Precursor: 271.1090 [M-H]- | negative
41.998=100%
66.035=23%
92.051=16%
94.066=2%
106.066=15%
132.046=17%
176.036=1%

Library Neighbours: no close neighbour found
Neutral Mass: 272.1161
Formula: C15H16N2O3
Smiles: Cc1ccc(C(=O)O)cc1NC(=O)C1(C#N)CCCC1
Instrument: Orbitrap ID-X
Collision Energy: NCE 60
